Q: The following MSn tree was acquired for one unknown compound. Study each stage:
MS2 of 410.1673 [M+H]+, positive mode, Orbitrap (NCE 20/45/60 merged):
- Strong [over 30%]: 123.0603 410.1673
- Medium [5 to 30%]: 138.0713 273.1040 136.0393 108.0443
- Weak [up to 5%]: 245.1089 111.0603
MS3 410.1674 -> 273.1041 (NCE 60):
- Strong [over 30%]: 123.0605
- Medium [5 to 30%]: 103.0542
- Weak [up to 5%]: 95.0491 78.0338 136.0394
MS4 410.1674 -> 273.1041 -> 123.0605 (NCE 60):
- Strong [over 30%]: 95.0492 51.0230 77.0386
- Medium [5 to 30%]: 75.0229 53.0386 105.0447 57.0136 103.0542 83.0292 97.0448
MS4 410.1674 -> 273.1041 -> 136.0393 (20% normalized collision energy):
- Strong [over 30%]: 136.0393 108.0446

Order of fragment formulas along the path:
C23H22F2N3O2+ -(C8H8FN)-> C15H14FN2O2+ -(C7H6N2O2)-> C8H8F+
C23H22F2N3O2+ -(C8H8FN)-> C15H14FN2O2+ -(C8H8FN)-> C7H6NO2+
FORMULA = C23H21F2N3O2
SMILES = C(NC(=O)c1cncc(C(=O)NCc2ccc(F)c(C)c2)c1)c1ccc(F)c(C)c1
